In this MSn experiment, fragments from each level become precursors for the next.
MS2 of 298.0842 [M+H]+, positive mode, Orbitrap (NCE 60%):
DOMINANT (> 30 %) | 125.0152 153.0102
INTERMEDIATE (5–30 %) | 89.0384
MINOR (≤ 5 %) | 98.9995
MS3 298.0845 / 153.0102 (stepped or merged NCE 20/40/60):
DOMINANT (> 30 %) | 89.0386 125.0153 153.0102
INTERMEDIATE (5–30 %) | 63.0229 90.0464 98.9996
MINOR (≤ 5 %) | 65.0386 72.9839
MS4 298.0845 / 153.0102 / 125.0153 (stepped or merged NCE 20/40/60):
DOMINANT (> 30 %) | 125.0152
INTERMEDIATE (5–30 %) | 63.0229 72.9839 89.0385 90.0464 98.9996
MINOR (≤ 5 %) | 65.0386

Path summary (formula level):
C14H17ClNO4+, minus C6H11NO3 gives C8H6ClO+, minus CO gives C7H6Cl+
1. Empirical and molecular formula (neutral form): C14H16ClNO4
2. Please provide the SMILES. Cc1cccc(C(=O)N2CCOCC2CC(=O)O)c1Cl
